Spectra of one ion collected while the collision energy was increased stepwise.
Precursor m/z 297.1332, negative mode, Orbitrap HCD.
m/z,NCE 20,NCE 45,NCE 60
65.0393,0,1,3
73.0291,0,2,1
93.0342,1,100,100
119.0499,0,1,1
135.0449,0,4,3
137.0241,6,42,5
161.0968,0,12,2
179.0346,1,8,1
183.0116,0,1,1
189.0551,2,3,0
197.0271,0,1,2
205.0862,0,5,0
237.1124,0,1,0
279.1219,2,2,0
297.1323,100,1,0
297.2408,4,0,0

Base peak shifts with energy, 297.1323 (C15H21O6-) first, then 93.0342 (C6H5O-) at the top of the ramp.
ADDUCT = [M-H]-
FRAGMENTS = 161.0968 C11H13O-, 137.0241 C7H5O3-, 93.0342 C6H5O-
FORMULA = C15H22O6
SMILES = CC(O)(CO)CCCC(C)(O)c1ccc(C(=O)O)cc1O
NAME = 3-hydroxy-4-(2,6,7-trihydroxy-6-methylheptan-2-yl)benzoic acid
